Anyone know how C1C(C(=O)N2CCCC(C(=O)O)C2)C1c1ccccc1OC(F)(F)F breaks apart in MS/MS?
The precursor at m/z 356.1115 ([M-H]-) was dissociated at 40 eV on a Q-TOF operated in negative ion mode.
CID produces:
84.9908 100 CF3O-
131.0515 9
312.1193 8 C16H17F3NO2-
356.1102 9 C17H17F3NO4-
